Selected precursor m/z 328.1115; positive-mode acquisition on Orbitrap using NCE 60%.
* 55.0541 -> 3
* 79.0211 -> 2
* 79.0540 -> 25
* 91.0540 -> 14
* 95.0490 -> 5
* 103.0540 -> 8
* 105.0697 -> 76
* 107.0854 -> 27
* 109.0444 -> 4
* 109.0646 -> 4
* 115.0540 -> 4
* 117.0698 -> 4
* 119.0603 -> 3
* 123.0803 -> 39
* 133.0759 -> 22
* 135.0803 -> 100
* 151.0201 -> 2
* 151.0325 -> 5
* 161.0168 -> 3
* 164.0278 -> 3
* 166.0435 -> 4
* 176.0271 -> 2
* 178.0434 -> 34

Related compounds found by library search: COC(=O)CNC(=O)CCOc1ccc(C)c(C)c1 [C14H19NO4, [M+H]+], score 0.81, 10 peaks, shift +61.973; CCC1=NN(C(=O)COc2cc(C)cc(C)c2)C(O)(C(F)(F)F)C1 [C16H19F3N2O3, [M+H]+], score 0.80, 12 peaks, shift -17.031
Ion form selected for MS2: [M+H]+
MolecularFormula: C17H17N3O2S
